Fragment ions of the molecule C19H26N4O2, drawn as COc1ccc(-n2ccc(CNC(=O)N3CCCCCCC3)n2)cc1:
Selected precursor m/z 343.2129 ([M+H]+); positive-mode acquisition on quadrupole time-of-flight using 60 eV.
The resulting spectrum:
tall (above 30% of base peak): [117.058,129.058,132.045,143.061,144.068,145.053,155.061,156.069,160.076,171.055,172.063,187.087]
medium (5-30%): [77.039,112.112,134.060,147.068]
CCS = 186.9
